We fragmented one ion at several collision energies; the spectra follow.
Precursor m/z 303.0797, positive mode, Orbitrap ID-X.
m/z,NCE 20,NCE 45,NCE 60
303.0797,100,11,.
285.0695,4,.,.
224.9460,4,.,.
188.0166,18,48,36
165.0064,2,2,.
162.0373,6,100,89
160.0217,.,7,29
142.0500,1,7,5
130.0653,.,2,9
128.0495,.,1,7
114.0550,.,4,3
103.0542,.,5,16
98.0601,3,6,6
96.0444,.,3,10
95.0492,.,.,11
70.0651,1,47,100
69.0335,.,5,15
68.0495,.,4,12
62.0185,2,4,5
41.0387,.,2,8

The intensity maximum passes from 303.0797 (C15H15N2O3S+) at low energy to 70.0651 (C4H8N+) at high energy.
Which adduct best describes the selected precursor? [M+H]+. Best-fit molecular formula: C15H14N2O3S. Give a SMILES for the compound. C1C(C(=O)O)CCN1C(=O)c1cc(-c2ccccc2)ns1.
